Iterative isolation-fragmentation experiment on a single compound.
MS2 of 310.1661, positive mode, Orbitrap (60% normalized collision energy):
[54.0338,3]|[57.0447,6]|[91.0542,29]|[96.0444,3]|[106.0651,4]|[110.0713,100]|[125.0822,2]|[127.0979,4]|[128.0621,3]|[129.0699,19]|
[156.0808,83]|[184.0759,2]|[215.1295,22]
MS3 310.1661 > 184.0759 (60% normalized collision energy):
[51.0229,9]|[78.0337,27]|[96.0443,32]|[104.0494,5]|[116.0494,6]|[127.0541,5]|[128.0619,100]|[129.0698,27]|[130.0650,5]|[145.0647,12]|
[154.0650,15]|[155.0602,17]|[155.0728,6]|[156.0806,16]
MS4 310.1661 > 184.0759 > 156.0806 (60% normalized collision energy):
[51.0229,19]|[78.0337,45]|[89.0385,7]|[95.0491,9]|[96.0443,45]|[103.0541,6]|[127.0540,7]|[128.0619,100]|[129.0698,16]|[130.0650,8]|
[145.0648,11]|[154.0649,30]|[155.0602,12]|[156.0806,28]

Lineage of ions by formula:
C17H20N5O+ -(C5H10N4)-> C12H10NO+ -(CO)-> C11H10N+
Selected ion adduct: [M+H]+. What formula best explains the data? C17H19N5O. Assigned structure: Cn1cnc(CCNC(=O)C(c2ccccc2)n2cccc2)n1. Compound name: N-[2-(1-methyl-1H-1,2,4-triazol-3-yl)ethyl]-2-phenyl-2-(1H-pyrrol-1-yl)acetamide.
